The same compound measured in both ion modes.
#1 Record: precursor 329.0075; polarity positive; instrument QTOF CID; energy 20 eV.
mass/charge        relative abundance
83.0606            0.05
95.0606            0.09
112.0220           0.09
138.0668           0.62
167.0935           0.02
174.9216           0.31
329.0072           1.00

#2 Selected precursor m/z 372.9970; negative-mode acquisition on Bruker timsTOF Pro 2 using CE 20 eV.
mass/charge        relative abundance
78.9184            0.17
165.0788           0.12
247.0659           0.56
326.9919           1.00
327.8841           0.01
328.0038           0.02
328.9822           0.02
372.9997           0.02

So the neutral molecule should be 328.0002 from 329.0075 as [M+H]+; 327.9988 from 372.9970 as [M+HCOO]-.
- State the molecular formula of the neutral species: C11H13BrN4OS
- Peak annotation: from the [M+H]+ precursor, 174.9216 C5H4BrS+; 138.0668 C6H8N3O+; 112.0220 C5H6NS+; 95.0606 C5H7N2+; 83.0606 C4H7N2+
- What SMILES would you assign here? Cn1nccc1CNC(=O)NCc1ccc(Br)s1
